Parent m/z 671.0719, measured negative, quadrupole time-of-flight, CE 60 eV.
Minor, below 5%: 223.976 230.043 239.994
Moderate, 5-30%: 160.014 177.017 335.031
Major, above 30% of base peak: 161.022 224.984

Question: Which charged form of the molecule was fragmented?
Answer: [2M-H]-
Question: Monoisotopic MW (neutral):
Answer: 336.0392
Question: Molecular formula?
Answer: C12H11F3N2O4S
Question: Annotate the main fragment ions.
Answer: 161.022 C7H4F3O-
Question: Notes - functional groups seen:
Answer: phenol; sulfonamide; benzene ring; trifluoromethyl
Question: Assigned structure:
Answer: Cc1noc(C)c1NS(=O)(=O)c1cc(O)cc(C(F)(F)F)c1
